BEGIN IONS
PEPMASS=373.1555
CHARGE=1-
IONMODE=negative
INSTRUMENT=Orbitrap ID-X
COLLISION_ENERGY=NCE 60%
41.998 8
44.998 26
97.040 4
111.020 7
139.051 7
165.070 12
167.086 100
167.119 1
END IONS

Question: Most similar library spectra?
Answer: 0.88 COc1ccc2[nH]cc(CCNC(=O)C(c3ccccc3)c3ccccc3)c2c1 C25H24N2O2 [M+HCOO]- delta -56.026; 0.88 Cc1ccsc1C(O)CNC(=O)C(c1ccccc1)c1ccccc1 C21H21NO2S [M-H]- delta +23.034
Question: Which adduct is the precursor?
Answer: [M+HCOO]-
Question: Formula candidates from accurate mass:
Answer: C14H22ClFN6 (-1.7 ppm), C12H26F2N4S2 (+1.8 ppm), C13H26ClFN2O4 (+2.4 ppm), C12H29N2O4PS (-3.9 ppm), C19H21FN2O2 (-4.3 ppm); 21 CHNOPSFCl formulas within 5 ppm
Question: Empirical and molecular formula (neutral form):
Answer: C19H21FN2O2
Question: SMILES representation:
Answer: CC(NC(=O)C(c1ccccc1)c1ccccc1)C(=O)NCCF
